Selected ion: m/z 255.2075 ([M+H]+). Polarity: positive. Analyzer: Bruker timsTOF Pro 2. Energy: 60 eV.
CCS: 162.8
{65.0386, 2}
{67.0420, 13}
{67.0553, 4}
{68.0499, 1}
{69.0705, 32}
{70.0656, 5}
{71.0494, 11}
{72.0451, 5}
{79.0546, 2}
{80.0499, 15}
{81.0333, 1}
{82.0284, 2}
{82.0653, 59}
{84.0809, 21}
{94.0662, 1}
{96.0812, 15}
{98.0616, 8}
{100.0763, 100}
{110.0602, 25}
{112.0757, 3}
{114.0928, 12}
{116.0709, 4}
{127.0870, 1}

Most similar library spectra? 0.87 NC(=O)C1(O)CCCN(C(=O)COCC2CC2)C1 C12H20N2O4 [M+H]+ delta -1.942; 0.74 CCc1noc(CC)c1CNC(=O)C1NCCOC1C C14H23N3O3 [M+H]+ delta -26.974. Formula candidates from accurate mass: C14H26N2O2 (+3.1 ppm), C7H23FN8O (+9.2 ppm). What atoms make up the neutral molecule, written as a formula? C14H26N2O2. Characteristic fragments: 84.0809 = tetrahydropyridinium (piperidine type). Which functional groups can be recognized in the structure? amide, alcohol, tertiary amine, piperidine. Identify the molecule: 1-(cycloheptylmethyl)-3-hydroxypiperidine-3-carboxamide. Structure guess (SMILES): NC(=O)C1(O)CCCN(CC2CCCCCC2)C1.
